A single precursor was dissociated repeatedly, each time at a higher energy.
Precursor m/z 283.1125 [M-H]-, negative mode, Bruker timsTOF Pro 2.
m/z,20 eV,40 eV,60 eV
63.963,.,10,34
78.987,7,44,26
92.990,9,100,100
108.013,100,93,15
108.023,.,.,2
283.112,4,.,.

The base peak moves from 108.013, C2H6NO2S-, at the lowest energy to 92.990, CH3NO2S-, at the highest.
Best-fit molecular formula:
C13H20N2O3S
Assigned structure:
CCCC(NC(=O)CS(=O)(=O)NC)c1ccccc1
